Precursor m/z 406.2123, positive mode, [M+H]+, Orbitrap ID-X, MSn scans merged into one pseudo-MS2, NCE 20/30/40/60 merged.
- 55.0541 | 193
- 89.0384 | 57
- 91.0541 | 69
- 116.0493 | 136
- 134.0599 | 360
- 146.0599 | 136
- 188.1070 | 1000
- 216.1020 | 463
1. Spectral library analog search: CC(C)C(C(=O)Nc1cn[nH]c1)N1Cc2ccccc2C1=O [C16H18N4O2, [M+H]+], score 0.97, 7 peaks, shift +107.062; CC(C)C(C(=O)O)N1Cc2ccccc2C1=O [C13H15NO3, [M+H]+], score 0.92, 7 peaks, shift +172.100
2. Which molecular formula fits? C24H27N3O3
3. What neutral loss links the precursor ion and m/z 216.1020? C11H14N2O
4. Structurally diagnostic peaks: 91.0541 = benzyl/tropylium
5. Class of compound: Carboxylic acids and derivatives
6. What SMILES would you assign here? COc1ccc2[nH]cc(CCNC(=O)C(C(C)C)N3Cc4ccccc4C3=O)c2c1
7. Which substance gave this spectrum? EiM08-27874
